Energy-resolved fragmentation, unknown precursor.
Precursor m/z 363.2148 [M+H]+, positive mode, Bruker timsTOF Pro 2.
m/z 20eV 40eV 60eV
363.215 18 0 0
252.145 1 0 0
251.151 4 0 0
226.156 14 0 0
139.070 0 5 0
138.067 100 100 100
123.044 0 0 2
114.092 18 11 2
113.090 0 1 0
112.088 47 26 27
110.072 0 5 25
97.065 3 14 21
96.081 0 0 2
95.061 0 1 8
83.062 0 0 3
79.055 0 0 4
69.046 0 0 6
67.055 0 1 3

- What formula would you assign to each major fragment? 226.156 C11H20N3O2+; 138.067 C6H8N3O+; 114.092 C6H12NO+; 112.088 C5H10N3+; 110.072 C5H8N3+; 97.065 C6H9O+
- MolecularFormula: C17H26N6O3
- Propose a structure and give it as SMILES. Cc1cc(NC(=O)NC(c2nc(C(C)C)no2)C2CCOCC2)nn1C
